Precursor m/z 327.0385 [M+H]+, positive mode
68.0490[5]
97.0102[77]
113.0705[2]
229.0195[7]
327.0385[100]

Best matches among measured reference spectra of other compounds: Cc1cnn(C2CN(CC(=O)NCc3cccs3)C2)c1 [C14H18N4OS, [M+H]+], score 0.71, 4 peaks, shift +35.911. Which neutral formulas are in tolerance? C14H15ClN2OS2 (-0.6 ppm), C9H15ClF3O5P (+4.5 ppm), C15H16ClO2PS (+4.6 ppm), C14H9ClF6 (+4.7 ppm); 61 CHNOPSFCl formulas within 5 ppm. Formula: C14H15ClN2OS2. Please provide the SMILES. c1(CN2CCC(NC(=O)c3ccc(Cl)s3)C2)ccsc1. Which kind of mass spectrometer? Orbitrap ID-X. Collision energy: NCE 20.
